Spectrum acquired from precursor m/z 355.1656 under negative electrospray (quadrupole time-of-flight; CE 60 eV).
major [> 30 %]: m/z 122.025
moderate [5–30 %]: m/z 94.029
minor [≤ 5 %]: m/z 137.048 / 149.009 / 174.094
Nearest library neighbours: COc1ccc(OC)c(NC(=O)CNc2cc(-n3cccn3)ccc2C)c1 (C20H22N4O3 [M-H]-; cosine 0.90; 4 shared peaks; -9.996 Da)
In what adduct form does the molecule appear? [M-H]-
Deduce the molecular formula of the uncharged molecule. C20H24N2O4
Assign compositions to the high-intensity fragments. 122.025 C6H4NO2-
Write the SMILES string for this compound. COc1ccc(OC)c(NC(=O)CCC(=O)NC(C)c2ccccc2)c1
